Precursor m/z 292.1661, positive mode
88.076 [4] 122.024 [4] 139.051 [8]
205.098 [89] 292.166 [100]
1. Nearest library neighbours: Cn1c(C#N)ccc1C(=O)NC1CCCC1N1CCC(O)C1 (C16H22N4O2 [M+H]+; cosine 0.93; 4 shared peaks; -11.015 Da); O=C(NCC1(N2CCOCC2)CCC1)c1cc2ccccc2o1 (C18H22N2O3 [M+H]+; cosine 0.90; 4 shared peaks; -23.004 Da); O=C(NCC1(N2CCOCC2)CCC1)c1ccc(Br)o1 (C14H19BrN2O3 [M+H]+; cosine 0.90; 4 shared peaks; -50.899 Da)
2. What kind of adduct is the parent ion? [M+H]+
3. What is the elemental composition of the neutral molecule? C15H21N3O3
4. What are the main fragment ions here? 205.098 C11H13N2O2+; 139.051 C6H7N2O2+; 122.024 C6H4NO2+; 88.076 C4H10NO+
5. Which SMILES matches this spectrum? O=C(NC1CCCC1N1CCC(O)C1)c1cncc(O)c1
6. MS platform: Bruker timsTOF Pro 2
7. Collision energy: 20 eV
8. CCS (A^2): 172.2
